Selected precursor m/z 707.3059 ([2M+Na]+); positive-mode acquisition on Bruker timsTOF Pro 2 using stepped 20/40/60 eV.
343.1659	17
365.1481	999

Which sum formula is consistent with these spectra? C19H22N2O4. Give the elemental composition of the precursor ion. C38H44N4NaO8+.
